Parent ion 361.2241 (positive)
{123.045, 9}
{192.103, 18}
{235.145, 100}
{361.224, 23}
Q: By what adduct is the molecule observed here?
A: [M+H]+
Q: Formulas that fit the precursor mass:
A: C19H28N4O3 (+1.9 ppm), C16H32ClF3N2O (+3.6 ppm), C19H28F4N2 (-5.7 ppm), C19H33FO3S (+9.4 ppm); 29 CHNOPSFCl formulas within 10 ppm
Q: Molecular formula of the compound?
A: C19H28N4O3
Q: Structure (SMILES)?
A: CCCCc1noc(CN2CCC(NC(=O)c3cc(C)oc3C)CC2)n1
Q: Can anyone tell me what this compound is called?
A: N-{1-[(3-butyl-1,2,4-oxadiazol-5-yl)methyl]piperidin-4-yl}-2,5-dimethylfuran-3-carboxamide
Q: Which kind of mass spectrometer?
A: Bruker timsTOF Pro 2
Q: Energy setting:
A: 20 eV
Q: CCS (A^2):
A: 195.5
